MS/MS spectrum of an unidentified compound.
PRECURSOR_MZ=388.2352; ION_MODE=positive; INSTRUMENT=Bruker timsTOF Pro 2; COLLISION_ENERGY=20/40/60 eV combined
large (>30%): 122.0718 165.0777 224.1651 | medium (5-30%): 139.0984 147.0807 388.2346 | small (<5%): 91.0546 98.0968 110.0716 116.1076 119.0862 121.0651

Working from [M+H]+: M = 388.2352 - 1.0073 = 387.2279 Da.
Taking C20H29N5O3 from the 45 candidates at 10 ppm (+2.3 ppm error, RDBE 9).
What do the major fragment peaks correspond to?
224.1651 C13H22NO2+, loss of C7H8N4O
165.0777 C7H9N4O+, loss of C13H21NO2
147.0807 C10H11O+, loss of C10H19N5O2
139.0984 C6H11N4+, loss of C14H19NO3
122.0718 C6H8N3+, loss of C14H22N2O3
Everything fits c1(CNC(=O)N(CC(O)COc2cccc(C)c2)C(C)C)nnc2n1CCC2, a C20H29N5O3 molecule.
